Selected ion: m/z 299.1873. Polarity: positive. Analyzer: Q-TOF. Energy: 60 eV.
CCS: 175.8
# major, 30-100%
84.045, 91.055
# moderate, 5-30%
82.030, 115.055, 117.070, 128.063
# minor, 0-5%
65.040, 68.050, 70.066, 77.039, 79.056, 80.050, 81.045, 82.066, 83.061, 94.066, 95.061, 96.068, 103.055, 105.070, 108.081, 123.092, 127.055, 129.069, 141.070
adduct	[M+H]+
formula	C17H22N4O
smiles	Cn1cc(C(=O)N2CCC(CCc3ccccc3)CC2)nn1
